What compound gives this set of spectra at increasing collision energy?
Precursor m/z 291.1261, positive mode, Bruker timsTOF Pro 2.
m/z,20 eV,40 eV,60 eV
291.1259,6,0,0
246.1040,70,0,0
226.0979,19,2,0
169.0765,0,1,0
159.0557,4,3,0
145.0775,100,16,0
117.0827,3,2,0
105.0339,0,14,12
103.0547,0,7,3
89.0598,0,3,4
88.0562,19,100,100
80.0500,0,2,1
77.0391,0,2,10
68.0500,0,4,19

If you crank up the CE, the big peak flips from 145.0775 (C6H10FN2O+) to 88.0562 (C4H7FN+).
Note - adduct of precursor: [M+H]+. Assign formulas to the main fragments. 246.1040 C13H13FN3O+, 226.0979 C13H12N3O+, 145.0775 C6H10FN2O+, 88.0562 C4H7FN+, 77.0391 C6H5+, 68.0500 C4H6N+. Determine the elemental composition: C14H15FN4O2. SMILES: NC(=O)C1CC(F)CN1Cc1nnc(-c2ccccc2)o1. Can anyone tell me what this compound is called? (2S,4R)-4-fluoro-1-[(5-phenyl-1,3,4-oxadiazol-2-yl)methyl]pyrrolidine-2-carboxamide.
